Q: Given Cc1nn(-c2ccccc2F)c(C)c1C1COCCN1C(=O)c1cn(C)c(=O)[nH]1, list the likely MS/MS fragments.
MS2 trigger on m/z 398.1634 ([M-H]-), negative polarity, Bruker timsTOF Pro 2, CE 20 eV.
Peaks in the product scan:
97.0411/0.22 [C4H5N2O-] 141.0308/1.00 166.0624/0.13 [C7H8N3O2-] 231.0937/0.17 [C13H12FN2O-] 398.1640/0.69 [C20H21FN5O3-]
Ion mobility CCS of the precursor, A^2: 197.8
